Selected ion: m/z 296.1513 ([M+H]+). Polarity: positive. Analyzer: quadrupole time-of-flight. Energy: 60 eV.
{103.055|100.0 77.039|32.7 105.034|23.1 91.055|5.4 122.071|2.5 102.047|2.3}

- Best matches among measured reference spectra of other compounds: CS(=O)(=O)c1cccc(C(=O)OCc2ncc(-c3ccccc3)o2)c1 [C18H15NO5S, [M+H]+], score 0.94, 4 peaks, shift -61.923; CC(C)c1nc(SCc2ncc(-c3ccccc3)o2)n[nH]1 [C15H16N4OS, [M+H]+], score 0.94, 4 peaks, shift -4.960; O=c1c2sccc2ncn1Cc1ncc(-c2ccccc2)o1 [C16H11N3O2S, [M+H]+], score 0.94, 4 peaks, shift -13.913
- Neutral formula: C16H17N5O
- Major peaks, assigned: 77.039 C6H5+
- Substructure-indicative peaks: 77.039 = phenyl
- Which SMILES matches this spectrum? c1ccc(-c2cnc(CNC3CCc4ncnn4C3)o2)cc1
